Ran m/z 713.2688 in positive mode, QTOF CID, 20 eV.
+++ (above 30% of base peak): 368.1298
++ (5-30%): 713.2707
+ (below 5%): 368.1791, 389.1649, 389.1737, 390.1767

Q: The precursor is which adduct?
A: [2M+Na]+
Q: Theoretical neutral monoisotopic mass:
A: 345.1401
Q: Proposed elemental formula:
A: C17H17F2N5O
Q: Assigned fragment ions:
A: 368.1298 C17H17F2N5NaO+
